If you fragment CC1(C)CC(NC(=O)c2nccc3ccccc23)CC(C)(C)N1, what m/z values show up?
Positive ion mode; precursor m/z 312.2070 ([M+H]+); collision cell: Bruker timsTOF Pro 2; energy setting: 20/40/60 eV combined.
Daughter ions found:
Intense: m/z 312.2076 [C19H26N3O+],128.0501 [C9H6N+],239.1191 [C15H15N2O+]
Moderate: m/z 123.1176 [C9H15+],173.0717 [C10H9N2O+],156.0451 [C10H6NO+]
Faint: m/z 81.0703 [C6H9+],295.1807 [C19H23N2O+],140.1441 [C9H18N+],199.0870 [C12H11N2O+],294.1967 [C19H24N3+],221.1079 [C15H13N2+]
